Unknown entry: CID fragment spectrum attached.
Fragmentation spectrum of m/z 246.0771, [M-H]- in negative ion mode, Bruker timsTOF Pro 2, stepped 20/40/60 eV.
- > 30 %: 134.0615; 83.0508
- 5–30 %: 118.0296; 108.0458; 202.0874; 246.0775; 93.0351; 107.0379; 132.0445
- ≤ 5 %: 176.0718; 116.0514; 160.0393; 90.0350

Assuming [M-H]-, what neutral mass results? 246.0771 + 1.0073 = 247.0844 Da.
Got 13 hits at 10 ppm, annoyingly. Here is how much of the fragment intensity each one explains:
C13H13NO4 -0.3 ppm, 100%
C11H15F2NOS +0.5 ppm, 89%
C7H14N5O3P +3.8 ppm, 100%
C11H12F3NO2 +9.6 ppm, 100%
Coverage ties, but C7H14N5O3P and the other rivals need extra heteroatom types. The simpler C13H13NO4 is right (-0.3 ppm; RDBE 8).
The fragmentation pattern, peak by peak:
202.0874 C12H12NO2-, loss of carbon dioxide (CO2)
176.0718 C10H10NO2-, loss of C3H2O2
134.0615 C8H8NO-, loss of C5H4O3
132.0445 C8H6NO-, loss of C5H6O3
118.0296 C7H4NO-, loss of C6H8O3
108.0458 C6H6NO-, loss of C7H6O3
107.0379 C6H5NO-, loss of C7H7O3
93.0351 C6H5O-, loss of C7H7NO3
83.0508 C5H7O-, loss of C8H5NO3
Fragment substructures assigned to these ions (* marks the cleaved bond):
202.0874 *C1CN(C(=O)C2CC2)c2ccccc2O1
176.0718 *Oc1ccccc1N(*)C(=O)C1CC1
134.0615 *C1CN(*)c2ccccc2O1
132.0445 *C1CN(*)c2ccccc2O1
Name: 4-cyclopropanecarbonyl-3,4-dihydro-2H-1,4-benzoxazine-2-carboxylic acid; Formula: C13H13NO4; SMILES: O=C(O)C1CN(C(=O)C2CC2)c2ccccc2O1
